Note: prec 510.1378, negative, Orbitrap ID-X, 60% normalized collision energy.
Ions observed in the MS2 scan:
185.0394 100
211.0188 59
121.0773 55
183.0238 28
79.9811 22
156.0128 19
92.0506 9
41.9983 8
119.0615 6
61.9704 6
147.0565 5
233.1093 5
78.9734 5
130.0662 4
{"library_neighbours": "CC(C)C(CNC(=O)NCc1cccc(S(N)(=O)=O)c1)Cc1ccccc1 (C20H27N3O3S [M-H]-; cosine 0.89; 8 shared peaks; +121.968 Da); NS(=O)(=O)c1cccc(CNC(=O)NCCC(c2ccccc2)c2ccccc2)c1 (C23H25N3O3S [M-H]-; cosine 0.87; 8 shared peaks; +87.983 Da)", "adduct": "[M+Cl]-", "candidate_formulas": "C17H33Cl2FN5O3P (+0.4 ppm), C26H31Cl2NO3 (+0.6 ppm), C25H25N5O3S (+1.2 ppm), C16H32Cl2FN7O2S (-3.2 ppm); 133 CHNOPSFCl formulas within 5 ppm", "formula": "C25H25N5O3S", "precursor_ion": "C25H25ClN5O3S-", "fragments": "233.1093 C16H13N2-; 156.0128 C6H6NO2S-; 147.0565 C8H7N2O-; 121.0773 C7H9N2-; 119.0615 C7H7N2-; 79.9811 H2NO2S-; 61.9704 NOS-; 41.9983 CNO-", "rdbe": "16", "groups": "sulfonamide, urea, benzene ring, pyrazole", "smiles": "NS(=O)(=O)c1cccc(CNC(=O)NCc2cn(Cc3ccccc3)nc2-c2ccccc2)c1"}
